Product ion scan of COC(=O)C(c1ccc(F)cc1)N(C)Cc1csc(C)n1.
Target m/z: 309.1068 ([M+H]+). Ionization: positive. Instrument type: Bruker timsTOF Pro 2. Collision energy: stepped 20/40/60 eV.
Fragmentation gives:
70.995 298
91.055 40
95.030 49
109.046 242
111.061 26
112.022 999
123.025 83
139.056 573
141.049 64
167.051 180
249.086 206
289.101 72
309.107 382
Collision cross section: 167.5
